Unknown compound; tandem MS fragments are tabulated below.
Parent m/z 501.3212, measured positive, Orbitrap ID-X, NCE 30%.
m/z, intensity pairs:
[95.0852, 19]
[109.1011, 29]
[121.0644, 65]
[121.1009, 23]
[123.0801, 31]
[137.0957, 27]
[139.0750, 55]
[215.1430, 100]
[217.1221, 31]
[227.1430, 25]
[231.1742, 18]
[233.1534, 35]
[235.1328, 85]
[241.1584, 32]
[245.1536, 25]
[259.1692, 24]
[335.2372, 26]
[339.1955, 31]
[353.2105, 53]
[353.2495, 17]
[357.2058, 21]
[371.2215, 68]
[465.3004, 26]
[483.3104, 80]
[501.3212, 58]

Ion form [M+H-H2O]+; neutral M computed as 501.3212 + 17.0033 = 518.3245.
5 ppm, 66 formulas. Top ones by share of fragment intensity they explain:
C30H46O7 +0.3 ppm, 95%
C28H48F2O4S +0.7 ppm, 88%
C21H40F2N10O3 -1.5 ppm, 77%
C31H42N4O3 -2.3 ppm, 74%
C22H44FN8O3P -2.5 ppm, 76%
Best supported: C30H46O7, mass error +0.3 ppm, RDBE 8.
Interpreting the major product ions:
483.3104 C30H43O5+, loss of water (H2O)
371.2215 C23H31O4+, loss of C7H14O2
353.2105 C23H29O3+, loss of C7H16O3
235.1328 C14H19O3+, loss of C16H26O3
215.1430 C15H19O+, loss of C15H26O5
139.0750 C8H11O2+, loss of C22H34O4
121.0644 C8H9O+, loss of C22H36O5
Portions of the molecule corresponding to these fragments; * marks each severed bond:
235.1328 *C(=O)C1=C(*)C(O)CC2C1(C)CCC(O)C2(C)C
139.0750 *C(=O)C(C)CC(=O)CC(*)C
Spectrum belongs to Ganoderic Acid C2 (C30H46O7); structure given as CC(CC(=O)CC(C)C1CC(O)C2(C)C3=C(C(=O)CC12C)C1(C)CCC(O)C(C)(C)C1CC3O)C(=O)O.
Biosynthetic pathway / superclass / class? Terpenoids > Triterpenoids
Genus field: Ganoderma
